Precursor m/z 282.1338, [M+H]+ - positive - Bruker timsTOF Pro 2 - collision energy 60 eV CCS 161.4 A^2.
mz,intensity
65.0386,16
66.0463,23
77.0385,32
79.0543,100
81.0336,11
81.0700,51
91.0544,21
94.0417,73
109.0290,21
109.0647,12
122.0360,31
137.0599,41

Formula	C14H19NO5
Groups	carboxylic acid; amide; morpholine; furan
Smiles	C1CN(C(=O)c2ccoc2C(C)C)CC(CC(=O)O)O1
